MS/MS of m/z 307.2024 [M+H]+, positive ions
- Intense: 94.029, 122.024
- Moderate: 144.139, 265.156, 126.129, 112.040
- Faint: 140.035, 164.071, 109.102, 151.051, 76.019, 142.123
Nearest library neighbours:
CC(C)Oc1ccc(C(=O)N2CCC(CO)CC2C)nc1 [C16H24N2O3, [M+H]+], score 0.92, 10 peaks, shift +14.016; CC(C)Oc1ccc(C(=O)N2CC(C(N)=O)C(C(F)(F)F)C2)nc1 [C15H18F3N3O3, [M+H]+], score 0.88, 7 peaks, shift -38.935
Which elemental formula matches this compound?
C17H26N2O3
The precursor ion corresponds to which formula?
C17H27N2O3+
Can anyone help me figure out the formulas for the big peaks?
144.139 C8H18NO+, 122.024 C6H4NO2+, 94.029 C5H4NO+
SMILES:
CC(C)Oc1ccc(C(=O)N2CCCC(CCO)CC2)nc1
What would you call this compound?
2-{1-[5-(propan-2-yloxy)pyridine-2-carbonyl]azepan-4-yl}ethan-1-ol
Instrument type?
Bruker timsTOF Pro 2
Collision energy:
40 eV
Collision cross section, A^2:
177.5
